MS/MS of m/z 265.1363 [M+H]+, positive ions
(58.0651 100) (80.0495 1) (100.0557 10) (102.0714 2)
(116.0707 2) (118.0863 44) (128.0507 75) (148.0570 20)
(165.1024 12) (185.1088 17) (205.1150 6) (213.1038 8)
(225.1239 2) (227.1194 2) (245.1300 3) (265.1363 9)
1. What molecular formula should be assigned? C11H18F2N2O3
2. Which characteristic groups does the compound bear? ester, amide, methoxy, secondary amine, piperidine
3. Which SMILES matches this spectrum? CCC(NC(=O)C1CCNCC1(F)F)C(=O)OC
4. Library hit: methyl 2-[(3,3-difluoropiperidin-4-yl)formamido]butanoate
5. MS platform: Orbitrap ID-X
6. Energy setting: 30% (normalized)
